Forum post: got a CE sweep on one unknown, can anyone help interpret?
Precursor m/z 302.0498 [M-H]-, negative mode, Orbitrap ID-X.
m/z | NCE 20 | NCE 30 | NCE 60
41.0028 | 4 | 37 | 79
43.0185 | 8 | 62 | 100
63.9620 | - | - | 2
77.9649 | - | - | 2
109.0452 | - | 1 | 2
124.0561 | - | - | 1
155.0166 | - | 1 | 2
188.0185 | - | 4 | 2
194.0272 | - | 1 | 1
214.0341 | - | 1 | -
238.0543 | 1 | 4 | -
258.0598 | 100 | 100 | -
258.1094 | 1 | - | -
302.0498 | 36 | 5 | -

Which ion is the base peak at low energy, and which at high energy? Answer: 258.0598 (C11H13FNO3S-) and 43.0185 (C2H3O-), respectively.
Propose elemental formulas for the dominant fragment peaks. 258.0598 C11H13FNO3S-, 43.0185 C2H3O-, 41.0028 C2HO-
Empirical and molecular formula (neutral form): C12H14FNO5S
Canonical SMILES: Cc1cccc(S(=O)(=O)N2CCOC(C(=O)O)C2)c1F
